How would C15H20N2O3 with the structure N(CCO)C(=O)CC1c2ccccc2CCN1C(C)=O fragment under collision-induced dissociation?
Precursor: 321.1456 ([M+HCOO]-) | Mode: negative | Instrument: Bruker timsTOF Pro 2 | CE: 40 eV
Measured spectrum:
mz;Rel. Int.
100.040;0.28
102.056;0.19
129.070;0.24
141.069;0.13
143.049;0.14
170.059;0.03
204.103;0.26
214.086;0.07
216.102;1.00
233.125;0.10
233.130;0.08
Collision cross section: 173.6
